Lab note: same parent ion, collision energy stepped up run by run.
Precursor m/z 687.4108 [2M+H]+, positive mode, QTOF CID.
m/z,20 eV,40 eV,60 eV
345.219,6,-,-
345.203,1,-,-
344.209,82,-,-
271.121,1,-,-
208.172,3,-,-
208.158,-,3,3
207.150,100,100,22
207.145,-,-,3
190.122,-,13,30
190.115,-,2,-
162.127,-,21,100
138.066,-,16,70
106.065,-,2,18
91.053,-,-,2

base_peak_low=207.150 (C12H19N2O+); base_peak_high=162.127 (C11H16N+)
1. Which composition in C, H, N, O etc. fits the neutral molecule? C18H25N5O2
2. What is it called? 2-{[(1,3-dimethyl-1H-pyrazol-5-yl)carbamoyl]amino}-N,N-diethyl-2-phenylacetamide
3. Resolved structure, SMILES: CCN(CC)C(=O)C(NC(=O)Nc1cc(C)nn1C)c1ccccc1
